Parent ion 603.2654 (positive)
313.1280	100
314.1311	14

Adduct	[2M+Na]+
Formula	C14H18N4O3
Instrument	Bruker timsTOF Pro 2
Collision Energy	40 eV
Ccs	241.2
